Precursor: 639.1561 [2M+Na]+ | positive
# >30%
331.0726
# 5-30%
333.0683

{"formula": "C14H16N2O4S", "fragments": "331.0726 C14H16N2NaO4S+", "instrument": "Bruker timsTOF Pro 2", "collision_energy": "20/40/60 eV combined", "ccs": "250.4"}
